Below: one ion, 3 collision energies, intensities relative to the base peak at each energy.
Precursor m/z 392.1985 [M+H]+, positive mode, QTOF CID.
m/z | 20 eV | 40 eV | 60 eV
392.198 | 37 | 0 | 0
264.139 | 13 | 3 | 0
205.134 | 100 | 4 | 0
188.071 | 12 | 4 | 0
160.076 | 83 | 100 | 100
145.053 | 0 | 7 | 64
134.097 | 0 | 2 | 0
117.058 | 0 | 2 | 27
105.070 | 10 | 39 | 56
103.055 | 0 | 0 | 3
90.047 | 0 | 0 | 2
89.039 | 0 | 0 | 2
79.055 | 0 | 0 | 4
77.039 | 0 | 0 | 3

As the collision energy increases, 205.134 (C12H17N2O+) gives way to 160.076 (C10H10NO+) as the dominant ion.
Q: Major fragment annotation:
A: 205.134 C12H17N2O+, 188.071 C11H10NO2+, 160.076 C10H10NO+, 145.053 C9H7NO+, 117.058 C8H7N+, 105.070 C8H9+
Q: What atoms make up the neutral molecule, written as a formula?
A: C23H25N3O3
Q: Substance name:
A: 2-(5-methoxy-1H-indol-3-yl)-N-{1-[(4-methylphenyl)methyl]-2-oxopyrrolidin-3-yl}acetamide
Q: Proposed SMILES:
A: N1(Cc2ccc(C)cc2)CCC(NC(=O)Cc2c[nH]c3ccc(OC)cc23)C1=O
